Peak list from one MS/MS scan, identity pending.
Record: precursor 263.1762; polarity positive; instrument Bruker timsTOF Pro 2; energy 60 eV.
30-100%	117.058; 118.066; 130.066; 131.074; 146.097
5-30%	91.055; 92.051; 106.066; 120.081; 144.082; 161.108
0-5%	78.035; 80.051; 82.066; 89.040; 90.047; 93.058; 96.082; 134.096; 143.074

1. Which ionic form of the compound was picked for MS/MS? [M+H]+
2. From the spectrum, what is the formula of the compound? C15H22N2O2
3. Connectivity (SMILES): CC(C)OCC(=O)N1CCC(c2ccccn2)CC1
